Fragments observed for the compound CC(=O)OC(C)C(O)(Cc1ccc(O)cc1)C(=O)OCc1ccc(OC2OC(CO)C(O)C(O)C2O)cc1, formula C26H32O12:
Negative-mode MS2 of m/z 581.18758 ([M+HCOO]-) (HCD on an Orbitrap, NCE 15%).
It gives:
strong (>30%): 267.08612 [C13H15O6-]
medium (5-30%): 535.18036 [C26H31O12-] 429.13892 [C19H25O11-]
weak (<5%): 163.07581 [C10H11O2-]
